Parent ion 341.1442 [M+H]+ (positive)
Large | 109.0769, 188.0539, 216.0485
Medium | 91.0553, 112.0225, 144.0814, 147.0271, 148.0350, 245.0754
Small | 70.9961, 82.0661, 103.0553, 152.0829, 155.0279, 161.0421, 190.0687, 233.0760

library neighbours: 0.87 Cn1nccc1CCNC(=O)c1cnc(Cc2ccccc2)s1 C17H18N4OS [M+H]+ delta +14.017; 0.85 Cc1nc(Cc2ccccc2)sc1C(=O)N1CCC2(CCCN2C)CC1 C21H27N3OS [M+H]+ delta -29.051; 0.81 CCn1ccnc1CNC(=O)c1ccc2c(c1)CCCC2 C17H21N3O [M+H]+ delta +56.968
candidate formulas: C14H23ClF2N2O3 (+1.2 ppm), C12H19F3N4O4 (+3.2 ppm), C18H20N4OS (+3.4 ppm), C16H22FN2O3P (+5.0 ppm); 61 CHNOPSFCl formulas within 10 ppm
formula: C18H20N4OS
diagnostic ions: 91.0553 = benzyl/tropylium
rdbe: 11
groups: amide, benzene ring, pyrazole, thiazole
name: 2-benzyl-4-methyl-N-[2-(1-methyl-1H-pyrazol-5-yl)ethyl]-1,3-thiazole-5-carboxamide
smiles: Cc1nc(Cc2ccccc2)sc1C(=O)NCCc1ccnn1C
instrument: Bruker timsTOF Pro 2
collision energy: 40 eV
ccs: 185.3
